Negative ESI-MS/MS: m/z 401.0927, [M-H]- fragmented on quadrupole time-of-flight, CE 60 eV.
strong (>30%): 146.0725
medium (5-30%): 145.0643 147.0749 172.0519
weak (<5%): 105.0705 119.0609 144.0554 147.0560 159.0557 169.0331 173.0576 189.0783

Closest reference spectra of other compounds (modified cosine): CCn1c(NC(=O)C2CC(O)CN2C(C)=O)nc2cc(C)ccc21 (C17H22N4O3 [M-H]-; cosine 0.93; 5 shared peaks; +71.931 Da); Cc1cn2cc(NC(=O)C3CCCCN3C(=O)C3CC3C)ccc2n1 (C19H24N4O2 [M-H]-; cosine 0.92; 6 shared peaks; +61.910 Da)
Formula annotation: C18H18N4O5S
Main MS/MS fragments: 189.0783 C9H9N4O-; 172.0519 C9H6N3O-; 146.0725 C8H8N3-; 144.0554 C8H6N3-
Precursor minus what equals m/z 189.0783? C9H8O4S
Report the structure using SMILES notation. Cc1ccc(S(=O)(=O)Nc2cccc(-n3cn[nH]c3=O)c2C)c(C)c1C(=O)O
Compound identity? 2,6-dimethyl-3-{[2-methyl-3-(5-oxo-4,5-dihydro-1H-1,2,4-triazol-4-yl)phenyl]sulfamoyl}benzoic acid
